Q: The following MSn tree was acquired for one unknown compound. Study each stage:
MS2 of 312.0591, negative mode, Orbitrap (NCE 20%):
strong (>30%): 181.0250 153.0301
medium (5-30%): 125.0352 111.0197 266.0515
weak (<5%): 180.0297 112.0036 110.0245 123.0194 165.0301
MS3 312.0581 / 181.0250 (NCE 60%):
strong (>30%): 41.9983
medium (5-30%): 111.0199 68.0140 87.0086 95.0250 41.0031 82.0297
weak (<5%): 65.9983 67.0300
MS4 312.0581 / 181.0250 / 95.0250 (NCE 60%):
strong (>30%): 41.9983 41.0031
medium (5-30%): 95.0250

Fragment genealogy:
C10H10N5O7-, minus C3H5N3O3 gives C7H5N2O4-, minus C3H2O3 gives C4H3N2O-
adduct	[M+HCOO]-
formula	C9H9N5O5
smiles	[N-]=[N+]=NC1(CO)OC2C(Oc3nc(=O)ccn32)C1O
